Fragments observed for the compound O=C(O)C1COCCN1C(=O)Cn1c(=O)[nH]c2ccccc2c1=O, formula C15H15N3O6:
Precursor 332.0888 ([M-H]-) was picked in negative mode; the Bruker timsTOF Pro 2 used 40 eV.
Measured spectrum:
mz,intensity,formula
130.0515,176,C5H8NO3-
157.0409,999,C9H5N2O-
175.0516,79,C9H7N2O2-
201.0308,114,C10H5N2O3-
Collision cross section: 169.7
